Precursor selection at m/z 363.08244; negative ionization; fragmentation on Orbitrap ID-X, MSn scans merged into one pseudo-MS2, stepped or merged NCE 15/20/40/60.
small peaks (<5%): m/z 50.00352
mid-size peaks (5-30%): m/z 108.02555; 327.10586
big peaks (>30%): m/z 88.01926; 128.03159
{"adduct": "[M+Cl]-", "formula": "C17H14F2N4O", "smiles": "Cn1ncc(NC(=O)Nc2ccc(F)cc2F)c1-c1ccccc1"}
